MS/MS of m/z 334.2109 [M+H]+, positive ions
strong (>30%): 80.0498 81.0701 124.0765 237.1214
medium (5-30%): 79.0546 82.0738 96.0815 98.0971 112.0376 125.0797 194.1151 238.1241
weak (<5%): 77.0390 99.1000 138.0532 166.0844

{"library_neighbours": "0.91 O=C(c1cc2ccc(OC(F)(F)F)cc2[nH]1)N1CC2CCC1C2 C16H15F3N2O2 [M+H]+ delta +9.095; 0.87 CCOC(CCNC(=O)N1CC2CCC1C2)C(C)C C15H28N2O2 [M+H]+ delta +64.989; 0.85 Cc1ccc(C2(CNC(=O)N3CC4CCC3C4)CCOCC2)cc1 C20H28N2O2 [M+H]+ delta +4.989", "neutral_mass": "333.2028", "formula": "C16H26F3N3O", "name": "N-{2-[1-(2,2,2-trifluoroethyl)piperidin-4-yl]ethyl}-2-azabicyclo[2.2.1]heptane-2-carboxamide", "smiles": "C1CC2CC1N(C(=O)NCCC1CCN(CC(F)(F)F)CC1)C2", "instrument": "Bruker timsTOF Pro 2", "collision_energy": "40 eV", "ccs": "171.5"}
